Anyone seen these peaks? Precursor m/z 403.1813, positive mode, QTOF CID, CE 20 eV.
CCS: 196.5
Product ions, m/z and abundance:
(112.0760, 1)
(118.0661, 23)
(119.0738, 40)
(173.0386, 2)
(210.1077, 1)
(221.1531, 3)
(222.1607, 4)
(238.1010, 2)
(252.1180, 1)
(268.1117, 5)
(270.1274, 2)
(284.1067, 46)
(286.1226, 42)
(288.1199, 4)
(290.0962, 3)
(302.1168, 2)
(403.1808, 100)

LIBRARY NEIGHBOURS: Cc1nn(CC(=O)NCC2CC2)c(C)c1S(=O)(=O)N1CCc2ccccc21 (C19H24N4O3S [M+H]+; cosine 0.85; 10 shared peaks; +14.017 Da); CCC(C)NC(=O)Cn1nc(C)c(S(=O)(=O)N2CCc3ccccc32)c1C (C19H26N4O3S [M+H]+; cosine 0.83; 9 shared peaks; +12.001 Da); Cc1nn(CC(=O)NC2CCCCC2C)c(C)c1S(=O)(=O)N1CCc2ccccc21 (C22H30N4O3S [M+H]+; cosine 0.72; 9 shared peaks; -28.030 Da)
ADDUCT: [M+H]+
NEUTRAL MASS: 402.1726
CANDIDATE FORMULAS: C14H28F2N4O5S (-2.0 ppm), C20H26N4O3S (+3.6 ppm), C15H35N2O4PS2 (-8.9 ppm), C16H26F4N2O5 (-9.4 ppm); 120 CHNOPSFCl formulas within 10 ppm
FORMULA: C20H26N4O3S
SMILES: CCN(C(=O)Cn1nc(C)c(S(=O)(=O)N2CCc3ccccc32)c1C)C1CC1
